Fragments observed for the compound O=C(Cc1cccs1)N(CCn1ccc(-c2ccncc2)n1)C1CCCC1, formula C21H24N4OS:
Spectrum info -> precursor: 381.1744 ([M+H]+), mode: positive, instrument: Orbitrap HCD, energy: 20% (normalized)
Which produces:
146.071 (342, C8H8N3+), 168.048 (72, C8H10NOS+), 236.110 (932, C13H18NOS+), 257.176 (60, C15H21N4+), 381.174 (999, C21H25N4OS+)
